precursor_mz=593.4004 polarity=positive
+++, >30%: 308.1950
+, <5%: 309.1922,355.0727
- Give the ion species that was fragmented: [2M+Na]+
- How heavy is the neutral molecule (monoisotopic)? 285.2052
- Molecular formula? C14H27N3O3
- MS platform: Bruker timsTOF Pro 2
- Energy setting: 20 eV
- Collision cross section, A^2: 223.5
